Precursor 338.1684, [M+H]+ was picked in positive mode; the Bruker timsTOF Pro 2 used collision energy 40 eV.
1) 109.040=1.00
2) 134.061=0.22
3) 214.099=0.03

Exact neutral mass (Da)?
337.1602
Candidate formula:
C17H21F2N3O2
Structural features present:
amide; benzene ring; pyrazole
Compound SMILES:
FC(F)Oc1cccc(C)c1NC(=O)c1cc(C)n(C(C)(C)C)n1
